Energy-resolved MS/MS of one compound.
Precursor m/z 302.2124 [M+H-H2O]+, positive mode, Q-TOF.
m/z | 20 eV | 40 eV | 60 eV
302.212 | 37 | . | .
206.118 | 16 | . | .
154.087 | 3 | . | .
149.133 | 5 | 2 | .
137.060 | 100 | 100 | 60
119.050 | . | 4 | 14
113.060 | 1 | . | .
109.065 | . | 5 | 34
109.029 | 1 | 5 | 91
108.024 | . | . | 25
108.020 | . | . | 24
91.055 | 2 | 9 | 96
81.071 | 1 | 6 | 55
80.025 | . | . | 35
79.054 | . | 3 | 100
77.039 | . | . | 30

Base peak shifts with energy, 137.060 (C8H9O2+) first, then 79.054 (C6H7+) at the top of the ramp.
Question: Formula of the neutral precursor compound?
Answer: C19H29NO3
Question: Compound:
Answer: 1-methyl-2-[1-(2-propylfuran-3-carbonyl)pyrrolidin-2-yl]cyclohexan-1-ol
Question: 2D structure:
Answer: CCCc1occc1C(=O)N1CCCC1C1CCCCC1(C)O
